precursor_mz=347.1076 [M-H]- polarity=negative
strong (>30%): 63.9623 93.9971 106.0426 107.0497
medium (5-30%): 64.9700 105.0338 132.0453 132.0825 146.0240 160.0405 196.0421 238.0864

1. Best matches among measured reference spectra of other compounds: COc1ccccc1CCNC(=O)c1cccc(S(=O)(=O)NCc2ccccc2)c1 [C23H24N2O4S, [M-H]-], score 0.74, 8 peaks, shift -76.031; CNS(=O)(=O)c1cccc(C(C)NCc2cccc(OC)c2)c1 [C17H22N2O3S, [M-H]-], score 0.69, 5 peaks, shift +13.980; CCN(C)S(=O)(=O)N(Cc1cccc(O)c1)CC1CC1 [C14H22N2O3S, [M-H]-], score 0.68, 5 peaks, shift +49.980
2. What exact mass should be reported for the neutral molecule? 348.1144
3. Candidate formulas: C17H20N2O4S (+1.4 ppm), C12H18ClF5N4 (+2.5 ppm), C12H27Cl2N2O3P (+3.6 ppm), C14H18F2N2O6 (+4.5 ppm); 92 CHNOPSFCl formulas within 10 ppm
4. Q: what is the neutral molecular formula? C17H20N2O4S
5. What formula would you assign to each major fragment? 196.0421 C9H10NO2S-; 160.0405 C9H6NO2-; 132.0453 C8H6NO-; 107.0497 C7H7O-; 106.0426 C7H6O-; 93.9971 CH4NO2S-; 64.9700 HO2S-; 63.9623 O2S-
6. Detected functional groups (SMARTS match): amide, phenol, sulfonamide, benzene ring
7. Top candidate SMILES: CNS(=O)(=O)c1cccc(C(C)NC(=O)c2ccc(C)c(O)c2)c1
8. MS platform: Bruker timsTOF Pro 2
9. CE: 60 eV
10. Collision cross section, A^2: 177.4
